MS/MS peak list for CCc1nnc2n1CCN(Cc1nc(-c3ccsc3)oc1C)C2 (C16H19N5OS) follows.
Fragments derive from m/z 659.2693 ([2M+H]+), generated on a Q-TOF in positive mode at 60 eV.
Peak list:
# >30%
153.114 / 178.033
# 5-30%
151.098 / 152.106 / 180.049
# <5%
110.006
Ion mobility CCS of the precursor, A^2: 247.2
